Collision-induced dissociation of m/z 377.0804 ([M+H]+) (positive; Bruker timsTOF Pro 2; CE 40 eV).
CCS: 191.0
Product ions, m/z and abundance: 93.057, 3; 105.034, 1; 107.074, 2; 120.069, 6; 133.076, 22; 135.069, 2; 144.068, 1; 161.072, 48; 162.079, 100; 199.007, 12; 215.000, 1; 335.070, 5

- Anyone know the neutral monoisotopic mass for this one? 376.0729
- formula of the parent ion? C17H17N2O6S+
- Major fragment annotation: 335.070 C15H15N2O5S+, 199.007 C8H7O4S+, 162.079 C9H10N2O+, 161.072 C9H9N2O+, 133.076 C8H9N2+, 120.069 C7H8N2+
- How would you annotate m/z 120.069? C7H8N2+
- Assign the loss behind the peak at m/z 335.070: C2H2O
- What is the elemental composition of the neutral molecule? C17H16N2O6S
- IHD? 11
- Key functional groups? carboxylic acid; lactam; methoxy; aniline nitrogen; sulfonamide; benzene ring
- Elucidated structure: c1(OC)ccc(C(=O)O)cc1S(=O)(=O)Nc1ccc2c(c1)CCC(=O)N2
